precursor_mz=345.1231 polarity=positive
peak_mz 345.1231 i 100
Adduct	[M+H]+
Candidate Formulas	C12H26FN2O2PS2 (+0.3 ppm), C21H16N2O3 (-0.8 ppm), C12H24O9S (+5.0 ppm); 43 CHNOPSFCl formulas within 5 ppm
Formula	C21H16N2O3
Precursor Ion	C21H17N2O3+
Instrument	Orbitrap ID-X
Collision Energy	NCE 20%
